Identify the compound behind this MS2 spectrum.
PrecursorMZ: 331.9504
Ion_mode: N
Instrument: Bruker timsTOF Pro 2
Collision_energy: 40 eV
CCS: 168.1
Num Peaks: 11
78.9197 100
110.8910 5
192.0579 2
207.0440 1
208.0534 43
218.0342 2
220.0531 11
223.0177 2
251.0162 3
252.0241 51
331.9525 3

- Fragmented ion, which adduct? [M-H]-
- Elemental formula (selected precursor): C13H7BrN3OS-
- What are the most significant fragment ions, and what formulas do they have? 252.0241 C13H6N3OS-; 78.9197 Br-
- Are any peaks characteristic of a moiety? 78.9197 = bromide
- From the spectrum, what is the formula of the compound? C13H8BrN3OS
- Structure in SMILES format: O=c1[nH]c(C=Cc2cc(Br)cs2)nc2cnccc12
